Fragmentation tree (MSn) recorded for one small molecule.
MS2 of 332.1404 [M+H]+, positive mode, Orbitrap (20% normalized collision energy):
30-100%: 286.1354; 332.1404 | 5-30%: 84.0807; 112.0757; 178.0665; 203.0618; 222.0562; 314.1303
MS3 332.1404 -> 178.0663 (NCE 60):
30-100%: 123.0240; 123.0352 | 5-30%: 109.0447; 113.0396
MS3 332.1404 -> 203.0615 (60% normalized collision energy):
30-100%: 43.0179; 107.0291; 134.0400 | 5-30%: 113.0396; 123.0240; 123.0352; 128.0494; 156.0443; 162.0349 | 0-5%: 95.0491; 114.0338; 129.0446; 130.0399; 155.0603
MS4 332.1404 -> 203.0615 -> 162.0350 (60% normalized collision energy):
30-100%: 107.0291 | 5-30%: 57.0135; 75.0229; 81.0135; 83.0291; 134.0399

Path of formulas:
C17H19FN3O3+ -(C7H10N2O2)-> C10H9FNO+
C17H19FN3O3+ -(C6H11NO2)-> C11H8FN2O+ -(C2H3N)-> C9H5FNO+
formula	C17H18FN3O3
smiles	Cc1oc(-c2ccccc2F)nc1C(=O)NC1C(=O)NCCC1C
